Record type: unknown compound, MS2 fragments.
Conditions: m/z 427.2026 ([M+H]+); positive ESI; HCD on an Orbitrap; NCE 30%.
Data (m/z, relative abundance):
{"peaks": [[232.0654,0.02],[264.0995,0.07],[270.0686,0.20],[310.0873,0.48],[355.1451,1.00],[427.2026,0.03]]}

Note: [M+H]+ assumed; M = 427.2026 - 1.0073 = 426.1953 Da.
69 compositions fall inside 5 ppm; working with C20H26N8OS (+0.7 ppm; RDBE 12).
Peak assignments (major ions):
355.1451 C16H19N8S+, loss of C4H8O
310.0873 C14H12N7S+, loss of C6H15NO
Formula C20H26N8OS - structure CCN(Cc1cc(Nc2nc(C)cn3c(-c4cn[nH]c4)cnc23)sn1)C(C)(C)CO.
So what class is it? Organoheterocyclic compounds / Imidazopyrazines
